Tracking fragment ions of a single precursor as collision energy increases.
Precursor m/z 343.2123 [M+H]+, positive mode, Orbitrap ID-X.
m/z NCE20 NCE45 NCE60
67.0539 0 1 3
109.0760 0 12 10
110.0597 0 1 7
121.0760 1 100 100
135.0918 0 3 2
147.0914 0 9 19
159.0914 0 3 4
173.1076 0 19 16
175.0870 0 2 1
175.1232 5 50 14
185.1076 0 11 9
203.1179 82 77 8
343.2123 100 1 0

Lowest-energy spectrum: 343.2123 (C19H27N4O2+) on top. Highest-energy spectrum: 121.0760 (C7H9N2+) on top.
{"fragments": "203.1179 C12H15N2O+; 185.1076 C12H13N2+; 175.1232 C11H15N2+; 173.1076 C11H13N2+; 147.0914 C9H11N2+; 121.0760 C7H9N2+; 109.0760 C6H9N2+", "formula": "C19H26N4O2", "smiles": "Cc1ccc(N2CCC(C(=O)N3CCN(C4CC4)C(=O)C3)CC2)nc1"}
